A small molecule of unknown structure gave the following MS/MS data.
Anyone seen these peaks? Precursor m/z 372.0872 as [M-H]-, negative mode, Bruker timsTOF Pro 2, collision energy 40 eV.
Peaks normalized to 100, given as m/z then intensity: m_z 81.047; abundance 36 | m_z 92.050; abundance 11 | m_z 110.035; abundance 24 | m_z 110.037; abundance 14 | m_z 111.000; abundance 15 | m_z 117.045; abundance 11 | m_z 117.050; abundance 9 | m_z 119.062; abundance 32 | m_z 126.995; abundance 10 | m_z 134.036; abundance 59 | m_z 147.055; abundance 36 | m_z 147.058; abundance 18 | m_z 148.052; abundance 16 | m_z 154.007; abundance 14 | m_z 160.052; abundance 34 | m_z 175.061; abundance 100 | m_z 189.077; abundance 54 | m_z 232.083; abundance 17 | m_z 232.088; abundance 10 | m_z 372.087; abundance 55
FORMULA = C17H16ClN5O3
GROUPS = amide; methoxy; benzene ring; pyrazole; aryl chloride
SMILES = c1(Cl)ccc(OC)c(CNC(=O)c2cnn(-c3ccc(=O)[nH]n3)c2C)c1
